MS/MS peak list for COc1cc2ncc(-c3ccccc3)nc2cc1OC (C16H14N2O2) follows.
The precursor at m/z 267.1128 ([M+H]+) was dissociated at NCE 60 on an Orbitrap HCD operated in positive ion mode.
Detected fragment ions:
145.0397   6, 194.0840   8, 196.0759   4
205.0763   3, 206.0842   12, 222.0793   4
223.0870   100, 251.0819   31
